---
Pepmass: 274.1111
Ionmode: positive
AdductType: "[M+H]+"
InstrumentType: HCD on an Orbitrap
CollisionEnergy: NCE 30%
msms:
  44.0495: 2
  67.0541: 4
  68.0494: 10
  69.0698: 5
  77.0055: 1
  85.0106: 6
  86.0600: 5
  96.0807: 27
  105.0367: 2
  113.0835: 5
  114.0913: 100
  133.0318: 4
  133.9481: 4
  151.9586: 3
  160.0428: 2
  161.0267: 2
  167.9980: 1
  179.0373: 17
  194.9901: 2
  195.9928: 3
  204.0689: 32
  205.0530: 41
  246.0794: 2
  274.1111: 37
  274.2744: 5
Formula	C12H19NO4S
Smiles	O=C(C1CCCCS1(=O)=O)N1CCOCC12CC2
